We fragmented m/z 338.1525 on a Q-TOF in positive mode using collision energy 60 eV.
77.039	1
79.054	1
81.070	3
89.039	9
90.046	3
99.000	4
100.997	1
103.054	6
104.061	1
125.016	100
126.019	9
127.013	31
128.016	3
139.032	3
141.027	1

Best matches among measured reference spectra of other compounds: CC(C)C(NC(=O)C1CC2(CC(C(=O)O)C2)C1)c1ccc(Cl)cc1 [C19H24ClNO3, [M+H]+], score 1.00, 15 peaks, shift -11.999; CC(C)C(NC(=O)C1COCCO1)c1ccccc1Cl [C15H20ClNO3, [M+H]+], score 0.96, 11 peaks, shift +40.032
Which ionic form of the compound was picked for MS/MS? [M+H]+
Which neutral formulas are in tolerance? C14H25FNO5P (-0.6 ppm), C18H24ClNO3 (+2.2 ppm), C16H21ClFN5 (-5.1 ppm), C13H24ClF4NO2 (+6.1 ppm), C11H23N5O5S (+9.6 ppm); 49 CHNOPSFCl formulas within 10 ppm
Neutral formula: C18H24ClNO3
List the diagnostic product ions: 125.016 = chlorobenzyl
Structure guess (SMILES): CC(C)C(NC(=O)C1CCC(C(=O)O)CC1)c1ccc(Cl)cc1
